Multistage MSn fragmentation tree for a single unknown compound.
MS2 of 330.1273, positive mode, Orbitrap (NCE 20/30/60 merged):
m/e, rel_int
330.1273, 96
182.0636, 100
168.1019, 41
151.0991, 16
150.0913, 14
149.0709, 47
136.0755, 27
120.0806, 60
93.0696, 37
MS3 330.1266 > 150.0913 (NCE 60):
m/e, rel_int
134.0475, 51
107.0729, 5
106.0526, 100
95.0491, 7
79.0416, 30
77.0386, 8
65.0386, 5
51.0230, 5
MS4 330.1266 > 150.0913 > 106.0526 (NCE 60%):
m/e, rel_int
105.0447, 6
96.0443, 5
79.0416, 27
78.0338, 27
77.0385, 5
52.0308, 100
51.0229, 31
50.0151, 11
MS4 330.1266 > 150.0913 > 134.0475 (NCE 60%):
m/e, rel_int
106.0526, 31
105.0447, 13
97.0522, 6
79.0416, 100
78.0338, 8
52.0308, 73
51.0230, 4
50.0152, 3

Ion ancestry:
C17H20N3O2S+ -(C8H8N2OS)-> C9H12NO+
adduct	[M+H]+
formula	C17H19N3O2S
smiles	COc1ccc2nc(SCc3ncc(C)c(OC)c3C)[nH]c2c1
name	Ufiprazole
